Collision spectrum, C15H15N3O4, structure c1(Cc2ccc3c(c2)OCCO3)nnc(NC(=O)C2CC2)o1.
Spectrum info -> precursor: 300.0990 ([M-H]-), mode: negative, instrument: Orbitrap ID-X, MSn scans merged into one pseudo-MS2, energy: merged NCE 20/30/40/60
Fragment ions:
# intense, over 30%
109.0405
# moderate, 5 to 30%
300.0989 [C15H14N3O4-], 68.0015 [C2N2O-], 41.0143 [CHN2-], 40.0065 [CN2-]
# faint, up to 5%
217.0614 [C11H9N2O3-], 124.0510 [C5H6N3O-], 121.0294 [C7H5O2-]
